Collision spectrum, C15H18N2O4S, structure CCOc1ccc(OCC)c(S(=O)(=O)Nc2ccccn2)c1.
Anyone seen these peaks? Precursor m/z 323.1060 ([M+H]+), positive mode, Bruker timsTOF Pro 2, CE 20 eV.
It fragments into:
* 81.070 -> 2;
* 109.029 -> 2;
* 109.065 -> 7;
* 119.050 -> 3;
* 137.060 -> 52;
* 153.055 -> 3;
* 156.996 -> 12;
* 165.091 -> 30;
* 166.098 -> 16;
* 181.086 -> 5;
* 183.048 -> 2;
* 185.027 -> 73;
* 187.025 -> 5;
* 211.043 -> 3;
* 229.053 -> 7;
* 259.144 -> 3;
* 323.106 -> 100
CCS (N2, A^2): 173.4
